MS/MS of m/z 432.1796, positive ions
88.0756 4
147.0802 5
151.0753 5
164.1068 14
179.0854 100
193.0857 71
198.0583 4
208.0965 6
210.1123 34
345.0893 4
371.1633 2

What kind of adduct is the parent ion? [M+H]+
State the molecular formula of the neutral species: C26H25NO5
Calculated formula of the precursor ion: C26H26NO5+
Name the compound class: Organic acids and derivatives / Carboxylic acids and derivatives
Moieties: carboxylic acid; phenol; carbamate; benzene ring
What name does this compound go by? Fmoc-D-2,6-Dimethyltyrosine
Elucidated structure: Cc1cc(O)cc(C)c1CC(NC(=O)OCC1c2ccccc2-c2ccccc21)C(=O)O
MS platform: Orbitrap ID-X
Energy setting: NCE 20
